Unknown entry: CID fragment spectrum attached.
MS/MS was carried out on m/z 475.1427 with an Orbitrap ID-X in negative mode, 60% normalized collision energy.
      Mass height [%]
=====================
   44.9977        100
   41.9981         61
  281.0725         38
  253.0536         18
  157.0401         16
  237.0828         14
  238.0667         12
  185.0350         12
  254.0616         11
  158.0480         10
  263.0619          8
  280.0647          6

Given [M+HCOO]-, one obtains M = 475.1427 - 44.9982 = 430.1445 Da.
Accurate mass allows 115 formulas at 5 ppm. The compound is C24H19FN4O3 (+0.9 ppm, 17 rings plus double bonds).
Fragment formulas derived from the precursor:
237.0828 C15H10FN2-, loss of C10H10N2O5
185.0350 C10H5N2O2-, loss of C15H15FN2O3
157.0401 C9H5N2O-, loss of C16H15FN2O4
41.9981 CNO-, loss of C24H20FN3O4; cyanate
Give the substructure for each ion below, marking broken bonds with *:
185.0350 *NC(=O)c1ccccc1-c1ncc(*)o1
Taken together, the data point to NC(=O)Nc1ccc(CNC(=O)c2ccccc2-c2ncc(-c3ccc(F)cc3)o2)cc1 (C24H19FN4O3).
